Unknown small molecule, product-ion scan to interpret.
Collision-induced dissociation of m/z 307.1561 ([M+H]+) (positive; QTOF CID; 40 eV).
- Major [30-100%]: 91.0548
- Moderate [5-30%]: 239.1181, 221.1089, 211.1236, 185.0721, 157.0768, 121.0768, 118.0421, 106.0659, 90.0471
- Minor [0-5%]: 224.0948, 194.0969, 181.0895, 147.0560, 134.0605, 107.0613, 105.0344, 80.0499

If [M+H]+ is correct, the neutral compound is 307.1561 - 1.0073 = 306.1488 Da.
28 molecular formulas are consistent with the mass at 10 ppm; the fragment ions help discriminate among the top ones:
C18H18N4O +2.5 ppm, 100%
C8H16F2N10O +3.8 ppm, 95%
C11H15FN10 +7.5 ppm, 91%
Fragment-based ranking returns C18H18N4O; error = +2.5 ppm, RDBE = 12.
Annotated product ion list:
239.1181 C15H15N2O+, loss of C3H4N2
221.1089 C15H13N2+, loss of C3H6N2O
211.1236 C14H15N2+, loss of C4H4N2O
185.0721 C11H9N2O+, loss of C7H10N2
157.0768 C10H9N2+, loss of C8H10N2O
121.0768 C7H9N2+, loss of C11H10N2O
106.0659 C7H8N+, loss of C11H11N3O
91.0548 C7H7+, loss of C11H12N4O; benzyl/tropylium
90.0471 C7H6+, loss of C11H13N4O
The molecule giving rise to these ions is CC(NC(=O)c1ccc(Cn2cccn2)cc1)c1ccncc1 (C18H18N4O).
